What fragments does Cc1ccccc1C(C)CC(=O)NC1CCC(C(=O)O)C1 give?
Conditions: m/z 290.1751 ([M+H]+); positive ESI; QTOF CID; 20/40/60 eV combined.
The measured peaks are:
- ABUNDANT [above 30% of base peak]: 119.086, 112.077, 130.087
- LESS ABUNDANT [5-30%]: 290.176, 91.055, 117.071, 105.070, 103.055
- LOW ABUNDANCE [below 5%]: 244.170, 104.063
Ion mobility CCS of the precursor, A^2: 169.7
